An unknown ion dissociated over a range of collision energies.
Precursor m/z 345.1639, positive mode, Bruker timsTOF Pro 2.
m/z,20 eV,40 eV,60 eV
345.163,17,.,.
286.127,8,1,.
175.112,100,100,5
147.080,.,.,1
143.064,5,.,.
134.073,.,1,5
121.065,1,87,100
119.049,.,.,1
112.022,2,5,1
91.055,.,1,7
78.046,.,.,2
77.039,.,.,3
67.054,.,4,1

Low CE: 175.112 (C12H15O+) most intense. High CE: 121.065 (C8H9O+) most intense.
Adduct: [M+H]+
Formula: C19H24N2O2S
Smiles: C1CCCC1(C(=O)N(C)Cc1csc(C)n1)c1ccc(OC)cc1
